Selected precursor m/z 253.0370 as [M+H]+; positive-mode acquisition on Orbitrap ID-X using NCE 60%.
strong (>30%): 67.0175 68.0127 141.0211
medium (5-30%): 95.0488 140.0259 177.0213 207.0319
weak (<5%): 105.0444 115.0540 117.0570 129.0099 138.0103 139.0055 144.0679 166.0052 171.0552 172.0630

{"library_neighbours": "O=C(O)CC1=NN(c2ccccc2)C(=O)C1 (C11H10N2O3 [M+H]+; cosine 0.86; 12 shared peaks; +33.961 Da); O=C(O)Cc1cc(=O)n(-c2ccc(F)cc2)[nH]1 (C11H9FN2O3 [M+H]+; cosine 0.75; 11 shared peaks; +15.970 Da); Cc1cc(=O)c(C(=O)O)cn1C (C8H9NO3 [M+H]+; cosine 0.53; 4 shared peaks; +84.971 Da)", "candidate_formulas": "C11H9ClN2O3 (-1.8 ppm), C7H7F3N4OS (+1.8 ppm), C8H12O7S (-2.6 ppm), C6H6F2N4O5 (-3.6 ppm), C5H12F3N2O2PS (-4.7 ppm); 13 CHNOPSFCl formulas within 5 ppm", "formula": "C11H9ClN2O3", "fragments": "207.0319 C10H8ClN2O+, 177.0213 C9H6ClN2+, 140.0259 C7H7ClN+, 68.0127 C3H2NO+, 67.0175 C4H3O+", "groups": "carboxylic acid; lactam; benzene ring; aryl chloride", "smiles": "O=C(O)CC1=NN(c2cccc(Cl)c2)C(=O)C1"}
